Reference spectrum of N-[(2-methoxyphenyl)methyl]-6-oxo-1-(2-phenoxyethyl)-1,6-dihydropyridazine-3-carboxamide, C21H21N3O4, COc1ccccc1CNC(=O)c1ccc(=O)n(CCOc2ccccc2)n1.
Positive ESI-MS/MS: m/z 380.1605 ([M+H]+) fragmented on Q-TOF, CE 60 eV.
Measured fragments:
<masses>77.0401 91.0555 93.0710 121.0659</masses>
<heights>0.03 1.00 0.05 0.12</heights>
<label>"C6H5+" "C7H7+" "C7H9+" "C8H9O+"</label>
CCS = 186.0
